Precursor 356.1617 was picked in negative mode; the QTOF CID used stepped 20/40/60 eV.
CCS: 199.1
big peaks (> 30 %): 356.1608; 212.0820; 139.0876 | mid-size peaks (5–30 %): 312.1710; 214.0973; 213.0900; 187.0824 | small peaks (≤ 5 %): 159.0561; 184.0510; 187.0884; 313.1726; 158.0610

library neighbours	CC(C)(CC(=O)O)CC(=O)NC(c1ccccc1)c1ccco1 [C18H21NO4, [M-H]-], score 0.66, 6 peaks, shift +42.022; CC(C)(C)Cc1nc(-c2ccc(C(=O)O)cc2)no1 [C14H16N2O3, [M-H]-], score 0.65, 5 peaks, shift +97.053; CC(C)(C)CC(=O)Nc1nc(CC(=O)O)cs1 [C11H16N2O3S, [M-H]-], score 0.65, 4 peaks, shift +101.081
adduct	[M-H]-
formula	C19H23N3O4
fragments	312.1710 C18H22N3O2-, 212.0820 C12H10N3O-, 139.0876 C7H11N2O-
rdbe	10
smiles	O=C(c1cccc(-c2noc(CC(C)(C)C)n2)c1)N1CCCC1C(=O)O
